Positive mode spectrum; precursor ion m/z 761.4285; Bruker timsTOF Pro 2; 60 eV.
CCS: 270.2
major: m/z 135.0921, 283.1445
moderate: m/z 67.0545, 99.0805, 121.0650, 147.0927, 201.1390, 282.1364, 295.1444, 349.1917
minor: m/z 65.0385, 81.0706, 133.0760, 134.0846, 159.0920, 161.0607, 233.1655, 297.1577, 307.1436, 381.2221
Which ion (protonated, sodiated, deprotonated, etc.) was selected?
[2M+H]+
Neutral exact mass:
380.2100
Proposed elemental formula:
C23H28N2O3
Rings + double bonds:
11
Proposed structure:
COCC(Nc1ccc2c(c1)N(C(=O)Cc1cccc(OC)c1)CC2)C1CC1
